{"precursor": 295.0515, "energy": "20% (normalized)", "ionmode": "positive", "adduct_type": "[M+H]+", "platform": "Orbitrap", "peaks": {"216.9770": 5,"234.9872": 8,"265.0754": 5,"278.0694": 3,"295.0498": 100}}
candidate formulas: C13H12Cl2N4 (+1.1 ppm), C18H11ClO2 (-1.8 ppm), C10H8FN6O2P (+4.0 ppm); 34 CHNOPSFCl formulas within 5 ppm
formula: C13H12Cl2N4
